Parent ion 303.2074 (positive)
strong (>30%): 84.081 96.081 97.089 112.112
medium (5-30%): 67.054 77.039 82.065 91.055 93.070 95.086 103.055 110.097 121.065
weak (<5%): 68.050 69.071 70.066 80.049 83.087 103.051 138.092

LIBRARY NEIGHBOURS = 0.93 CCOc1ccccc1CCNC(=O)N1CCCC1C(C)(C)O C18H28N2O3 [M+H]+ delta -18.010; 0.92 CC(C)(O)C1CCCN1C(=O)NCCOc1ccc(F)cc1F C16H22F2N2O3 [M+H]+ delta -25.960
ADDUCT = [M+H-H2O]+
NEUTRAL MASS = 320.2100
FORMULA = C18H28N2O3
FRAGMENTS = 112.112 C7H14N+, 97.089 C6H11N+, 96.081 C6H10N+
RDBE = 6
SMILES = CCOc1cccc(CCNC(=O)N2CCCC2C(C)(C)O)c1
INSTRUMENT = Bruker timsTOF Pro 2
COLLISION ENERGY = 60 eV
CCS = 169.5
